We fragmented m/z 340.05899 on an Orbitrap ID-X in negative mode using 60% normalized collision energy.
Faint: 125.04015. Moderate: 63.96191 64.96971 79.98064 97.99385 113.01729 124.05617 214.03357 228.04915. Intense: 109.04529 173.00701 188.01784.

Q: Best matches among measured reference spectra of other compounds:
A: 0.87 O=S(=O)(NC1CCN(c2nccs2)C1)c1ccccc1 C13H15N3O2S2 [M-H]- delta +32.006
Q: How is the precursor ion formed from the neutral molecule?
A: [M-H]-
Q: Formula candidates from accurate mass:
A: C14H16FN3O2S2 (-1.6 ppm), C9H19F3NO5PS (-3.2 ppm), C9H16F4NO6P (+3.3 ppm); 50 CHNOPSFCl formulas within 5 ppm
Q: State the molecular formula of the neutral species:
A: C14H16FN3O2S2
Q: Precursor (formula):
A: C14H15FN3O2S2-
Q: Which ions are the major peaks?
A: 113.01729 C4H5N2S-, 109.04529 C7H6F-, 97.99385 C3H2N2S-, 79.98064 H2NO2S-, 64.96971 HO2S-, 63.96191 O2S-
Q: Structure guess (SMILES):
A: Cc1cc(S(=O)(=O)NC2CCN(c3nccs3)C2)ccc1F
